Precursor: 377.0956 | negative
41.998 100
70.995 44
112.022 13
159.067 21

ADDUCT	[M+Cl]-
FORMULA	C16H18N6OS
PRECURSOR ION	C16H18ClN6OS-
FRAGMENTS	112.022 C5H6NS-, 41.998 CNO-
DIAGNOSTIC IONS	41.998 = cyanate
SMILES	Cc1nc(C)c(C(=O)NCCNc2cc(-n3cccc3)ncn2)s1
INSTRUMENT	Orbitrap ID-X
COLLISION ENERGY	NCE 60%
